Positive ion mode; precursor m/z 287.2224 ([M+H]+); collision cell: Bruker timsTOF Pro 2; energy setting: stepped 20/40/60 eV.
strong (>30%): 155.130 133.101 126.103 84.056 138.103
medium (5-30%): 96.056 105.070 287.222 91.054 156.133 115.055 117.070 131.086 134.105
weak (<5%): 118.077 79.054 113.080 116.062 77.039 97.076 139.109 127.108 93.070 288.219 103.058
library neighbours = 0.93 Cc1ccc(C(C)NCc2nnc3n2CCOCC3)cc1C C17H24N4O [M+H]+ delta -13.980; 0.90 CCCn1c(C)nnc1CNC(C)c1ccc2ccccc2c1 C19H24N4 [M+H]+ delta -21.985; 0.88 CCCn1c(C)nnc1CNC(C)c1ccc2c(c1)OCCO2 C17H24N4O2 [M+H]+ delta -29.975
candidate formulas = C17H26N4 (-2.2 ppm), C16H30O4 (+2.5 ppm), C17H31FS (+7.2 ppm), C16H31ClN2 (-8.6 ppm); 6 CHNOPSFCl formulas within 10 ppm
formula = C17H26N4
diagnostic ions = 91.054 = benzyl/tropylium
smiles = CCCn1c(C)nnc1CNC(C)c1cccc(C)c1C
name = [1-(2,3-dimethylphenyl)ethyl][(5-methyl-4-propyl-4H-1,2,4-triazol-3-yl)methyl]amine
